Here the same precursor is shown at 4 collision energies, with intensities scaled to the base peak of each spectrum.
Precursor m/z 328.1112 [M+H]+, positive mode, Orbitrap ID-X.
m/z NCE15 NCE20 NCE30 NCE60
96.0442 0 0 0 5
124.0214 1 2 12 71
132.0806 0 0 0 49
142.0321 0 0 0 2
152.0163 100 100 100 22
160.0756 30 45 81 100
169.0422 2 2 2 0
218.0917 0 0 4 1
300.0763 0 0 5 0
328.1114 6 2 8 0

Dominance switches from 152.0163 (C7H6NOS+) to 160.0756 (C10H10NO+) across the collision energy range.
Fragment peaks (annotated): 160.0756 C10H10NO+, 152.0163 C7H6NOS+, 132.0806 C9H10N+, 124.0214 C6H6NS+. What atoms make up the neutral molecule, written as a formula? C17H17N3O2S. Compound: N-[(2-oxo-1,2,3,4-tetrahydroquinolin-6-yl)methyl]-2-(pyridin-2-ylsulfanyl)acetamide. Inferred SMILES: O=C(CSc1ccccn1)NCc1ccc2c(c1)CCC(=O)N2.
